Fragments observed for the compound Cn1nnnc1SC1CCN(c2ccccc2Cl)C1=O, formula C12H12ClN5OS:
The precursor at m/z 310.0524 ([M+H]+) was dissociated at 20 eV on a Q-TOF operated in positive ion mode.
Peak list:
198.0145; 100 [C9H9ClNS+] / 226.0091; 40 [C10H9ClNOS+] / 310.0524; 21 [C12H13ClN5OS+] / 138.0109; 19 [C7H5ClN+] / 73.0106; 6 [C3H5S+] / 140.0256; 5 [C7H7ClN+] / 267.0353; 5 / 194.0371; 3 [C10H9ClNO+] / 192.0493; 2 [C10H10NOS+] / 195.0451; 2
Collision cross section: 163.5
